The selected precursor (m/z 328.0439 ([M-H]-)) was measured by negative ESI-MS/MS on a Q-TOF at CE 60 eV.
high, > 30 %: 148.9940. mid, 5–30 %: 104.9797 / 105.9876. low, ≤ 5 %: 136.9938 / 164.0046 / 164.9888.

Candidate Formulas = C13H11N7S2 (-1.7 ppm), C12H15N3O4S2 (+2.4 ppm), C12H7F4N5O2 (-7.3 ppm); 83 CHNOPSFCl formulas within 10 ppm
Formula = C12H15N3O4S2
Fragments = 148.9940 C7H3NOS-
Smiles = CCNC(=O)C(C)NS(=O)(=O)c1ccc2[nH]c(=O)sc2c1
